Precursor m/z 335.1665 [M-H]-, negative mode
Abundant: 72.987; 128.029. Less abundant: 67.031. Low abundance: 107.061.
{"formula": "C15H24N6OS", "precursor_ion": "C15H23N6OS-", "smiles": "CCc1nnc(NC(=O)NC(C)c2cn(C(C)(C)C)nc2C)s1", "instrument": "Bruker timsTOF Pro 2", "collision_energy": "60 eV", "ccs": "190.6"}
